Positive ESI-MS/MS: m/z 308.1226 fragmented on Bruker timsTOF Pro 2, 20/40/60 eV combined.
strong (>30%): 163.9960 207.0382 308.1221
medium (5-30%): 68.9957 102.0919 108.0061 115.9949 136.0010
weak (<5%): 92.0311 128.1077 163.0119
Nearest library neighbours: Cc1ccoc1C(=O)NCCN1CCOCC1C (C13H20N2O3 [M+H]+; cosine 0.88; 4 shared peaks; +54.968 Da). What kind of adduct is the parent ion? [M+H]+. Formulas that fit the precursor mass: C11H21ClF3NO3 (-2.9 ppm), C12H16F3N3O3 (+3.1 ppm), C12H19F2N3O2S (-4.2 ppm), C9H17N5O7 (+8.2 ppm), C15H13N7O (-9.2 ppm); 36 CHNOPSFCl formulas within 10 ppm. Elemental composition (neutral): C12H16F3N3O3. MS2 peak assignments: 207.0382 C7H6F3N2O2+; 163.9960 C5HF3NO2+; 136.0010 C4HF3NO+; 108.0061 C3HF3N+; 102.0919 C5H12NO+; 68.9957 CF3+. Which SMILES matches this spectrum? CC1COCCN1CCNC(=O)c1conc1C(F)(F)F.
